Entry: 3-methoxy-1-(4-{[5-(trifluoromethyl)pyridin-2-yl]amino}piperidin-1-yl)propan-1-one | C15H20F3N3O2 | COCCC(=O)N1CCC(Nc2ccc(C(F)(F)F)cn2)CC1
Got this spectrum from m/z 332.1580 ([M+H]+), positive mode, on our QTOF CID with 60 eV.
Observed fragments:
201.0639 830
200.0560 65
199.0483 81
187.0490 114
181.0577 86
175.0481 118
173.0329 83
164.0334 63
163.0483 512
146.0219 999
143.0425 57
132.0687 54
131.0605 71
126.0154 95
84.0817 694
82.0661 98
